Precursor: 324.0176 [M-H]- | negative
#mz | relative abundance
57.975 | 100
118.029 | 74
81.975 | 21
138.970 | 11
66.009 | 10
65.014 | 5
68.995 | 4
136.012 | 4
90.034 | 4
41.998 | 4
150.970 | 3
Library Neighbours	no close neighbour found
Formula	C12H6F3N5OS
Precursor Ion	C12H5F3N5OS-
Rdbe	11
Smiles	FC(F)(F)c1nnc2sc(Cc3noc4ccccc34)nn12
Instrument	Orbitrap ID-X
Collision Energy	NCE 60
